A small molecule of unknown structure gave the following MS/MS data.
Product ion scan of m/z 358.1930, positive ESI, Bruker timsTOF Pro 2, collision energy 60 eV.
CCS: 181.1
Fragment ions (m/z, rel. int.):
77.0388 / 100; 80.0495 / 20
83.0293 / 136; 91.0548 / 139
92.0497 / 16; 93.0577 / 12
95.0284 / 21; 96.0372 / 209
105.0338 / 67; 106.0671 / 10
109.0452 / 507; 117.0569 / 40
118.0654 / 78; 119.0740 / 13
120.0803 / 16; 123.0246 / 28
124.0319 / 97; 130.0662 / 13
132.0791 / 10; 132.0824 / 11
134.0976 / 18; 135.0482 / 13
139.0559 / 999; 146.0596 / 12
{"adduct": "[M+H]+", "formula": "C20H24FN3O2", "smiles": "CCN1C(=O)CC(CNCc2cccc(OC)c2F)C1c1cccnc1"}
